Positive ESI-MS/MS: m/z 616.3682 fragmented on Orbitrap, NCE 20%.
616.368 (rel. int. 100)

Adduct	[M+Na]+
Candidate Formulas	C30H51N5O7 (+0.2 ppm), C30H54ClF6NO (-1.4 ppm), C35H57Cl2NO2 (+4.0 ppm), C30H60ClN3O2S2 (-4.3 ppm); 86 CHNOPSFCl formulas within 5 ppm
Formula	C30H51N5O7
